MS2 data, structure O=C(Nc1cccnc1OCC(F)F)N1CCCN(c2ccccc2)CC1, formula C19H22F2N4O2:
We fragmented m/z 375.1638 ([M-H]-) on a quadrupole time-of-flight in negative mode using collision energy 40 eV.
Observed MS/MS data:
mz,intensity,formula
70.0662,100,C4H8N-
118.0660,29,C8H8N-
133.0392,36,C7H5N2O-
135.0198,16,C6H3N2O2-
159.0190,20,C8H3N2O2-
175.1203,7,
355.1589,6,C19H20FN4O2-
CCS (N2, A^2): 189.5
